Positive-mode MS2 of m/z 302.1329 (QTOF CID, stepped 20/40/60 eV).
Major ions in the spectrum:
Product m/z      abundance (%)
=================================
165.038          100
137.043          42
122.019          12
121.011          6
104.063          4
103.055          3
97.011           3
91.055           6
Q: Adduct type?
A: [M+H]+
Q: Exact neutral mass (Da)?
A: 301.1249
Q: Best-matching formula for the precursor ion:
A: C16H20N3OS+
Q: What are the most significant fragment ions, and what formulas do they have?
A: 165.038 C9H9OS+, 137.043 C8H9S+, 122.019 C7H6S+, 121.011 C7H5S+, 91.055 C7H7+
Q: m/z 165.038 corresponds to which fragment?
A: C9H9OS+
Q: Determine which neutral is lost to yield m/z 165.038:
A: C7H11N3
Q: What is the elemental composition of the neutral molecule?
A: C16H19N3OS
Q: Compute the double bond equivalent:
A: 9
Q: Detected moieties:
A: amide; thioether; benzene ring; pyrazole
Q: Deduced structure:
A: CSc1ccc(C)c(C(=O)Nc2[nH]nc(C3CC3)c2C)c1
